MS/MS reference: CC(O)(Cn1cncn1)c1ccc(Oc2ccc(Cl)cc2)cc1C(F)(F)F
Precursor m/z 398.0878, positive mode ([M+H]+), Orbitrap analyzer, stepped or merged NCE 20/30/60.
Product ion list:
strong (>30%): 70.0397 [C2H4N3+]
medium (5-30%): 398.0885 [C18H16ClF3N3O2+] 182.0541
